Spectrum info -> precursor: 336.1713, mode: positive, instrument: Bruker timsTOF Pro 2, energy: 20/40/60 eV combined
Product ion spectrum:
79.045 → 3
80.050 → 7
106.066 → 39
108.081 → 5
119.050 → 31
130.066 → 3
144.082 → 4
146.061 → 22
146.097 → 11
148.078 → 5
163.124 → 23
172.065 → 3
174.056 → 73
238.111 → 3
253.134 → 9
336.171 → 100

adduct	[M+H]+
formula	C20H21N3O2
smiles	c1(C(C)N(C(=O)c2cc3ccc(OC)cc3[nH]2)C2CC2)cccnc1
